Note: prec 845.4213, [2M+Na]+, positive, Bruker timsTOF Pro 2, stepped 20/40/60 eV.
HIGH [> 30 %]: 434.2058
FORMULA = C23H29N3O4
FRAGMENTS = 434.2058 C23H29N3NaO4+
